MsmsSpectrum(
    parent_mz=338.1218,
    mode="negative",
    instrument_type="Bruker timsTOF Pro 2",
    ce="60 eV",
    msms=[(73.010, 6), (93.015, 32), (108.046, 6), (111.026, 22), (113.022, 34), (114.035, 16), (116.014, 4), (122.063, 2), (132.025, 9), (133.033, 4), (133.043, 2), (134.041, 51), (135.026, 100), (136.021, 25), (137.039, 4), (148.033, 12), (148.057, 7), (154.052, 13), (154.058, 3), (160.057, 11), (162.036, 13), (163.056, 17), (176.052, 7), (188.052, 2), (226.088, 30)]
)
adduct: [M-H]-
candidate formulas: C17H19F2NO4 (+2.5 ppm), C18H20F3NS (+6.5 ppm), C15H27ClFNS2 (+9.8 ppm); 54 CHNOPSFCl formulas within 10 ppm
formula: C17H19F2NO4
precursor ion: C17H18F2NO4-
fragments: 162.036 C9H5FNO-; 134.041 C8H5FN-; 132.025 C8H3FN-; 113.022 C6H3F2-; 93.015 C6H2F-
smiles: c1(F)ccc(C2(NC(=O)C3CC(C)C(C(=O)O)O3)CCC2)c(F)c1
